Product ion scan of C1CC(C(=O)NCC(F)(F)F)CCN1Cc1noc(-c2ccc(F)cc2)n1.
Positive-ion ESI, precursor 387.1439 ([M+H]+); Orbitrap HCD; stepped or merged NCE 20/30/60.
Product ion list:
69.0697  41; 96.0805  125; 112.0754  31; 123.0238  28; 180.0629  270; 194.0784  90; 223.1052  999; 288.1149  23
387.1441  174
